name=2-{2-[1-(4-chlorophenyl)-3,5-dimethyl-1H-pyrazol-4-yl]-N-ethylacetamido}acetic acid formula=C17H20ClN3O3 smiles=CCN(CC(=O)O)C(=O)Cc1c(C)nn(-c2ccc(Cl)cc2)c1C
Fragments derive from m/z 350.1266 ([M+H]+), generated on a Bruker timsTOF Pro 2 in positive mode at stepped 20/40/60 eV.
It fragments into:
m/z 350.1269 | 100 [C17H21ClN3O3+]; 219.0693 | 75 [C12H12ClN2+]; 265.0746 | 28; 178.0429 | 13; 143.0740 | 10; 247.0640 | 6 [C13H12ClN2O+]; 152.0274 | 4; 183.0923 | 4 [C12H11N2+]
CCS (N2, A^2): 185.8
